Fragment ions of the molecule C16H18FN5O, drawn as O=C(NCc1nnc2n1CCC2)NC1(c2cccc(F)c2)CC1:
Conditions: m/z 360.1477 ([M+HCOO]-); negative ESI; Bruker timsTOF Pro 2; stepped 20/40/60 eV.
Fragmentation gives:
peak_mz,Rel. Int.,ion
314.1423,100,C16H17FN5O-
150.0721,18,C9H9FN-
135.0671,7,C6H7N4-
95.0311,5,C6H4F-
163.0601,4,
135.0700,2,
